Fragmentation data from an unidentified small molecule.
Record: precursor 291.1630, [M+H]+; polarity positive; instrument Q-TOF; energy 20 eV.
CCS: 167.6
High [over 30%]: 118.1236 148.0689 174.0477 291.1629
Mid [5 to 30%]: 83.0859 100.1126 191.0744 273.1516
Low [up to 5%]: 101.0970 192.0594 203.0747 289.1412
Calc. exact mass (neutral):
290.1554
Ion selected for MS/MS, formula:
C12H21F2N4O2+
Annotate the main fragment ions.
174.0477 C6H6F2N3O+; 148.0689 C5H8F2N3+; 118.1236 C6H16NO+
The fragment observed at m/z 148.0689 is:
C5H8F2N3+
What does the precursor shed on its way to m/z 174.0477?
C6H15NO
Based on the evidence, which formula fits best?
C12H20F2N4O2
RDB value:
4
Anyone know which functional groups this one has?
alcohol, urea, pyrazole
Structure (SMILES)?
CC(C)(C)C(CO)NC(=O)Nc1ccn(CC(F)F)n1
